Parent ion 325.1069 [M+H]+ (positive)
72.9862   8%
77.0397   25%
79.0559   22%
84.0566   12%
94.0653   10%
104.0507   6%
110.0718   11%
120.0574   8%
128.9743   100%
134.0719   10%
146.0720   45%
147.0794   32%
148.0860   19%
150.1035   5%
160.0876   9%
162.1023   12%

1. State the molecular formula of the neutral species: C14H17ClN4O3
2. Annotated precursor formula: C14H18ClN4O3+
3. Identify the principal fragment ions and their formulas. 146.0720 C8H8N3+; 128.9743 C5H2ClO2+; 77.0397 C6H5+
4. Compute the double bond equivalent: 8
5. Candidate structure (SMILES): Cn1cnnc1C1CC(O)C(CNC(=O)c2ccc(Cl)o2)C1
6. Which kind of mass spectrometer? Bruker timsTOF Pro 2
7. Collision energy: 60 eV
8. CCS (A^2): 257.3
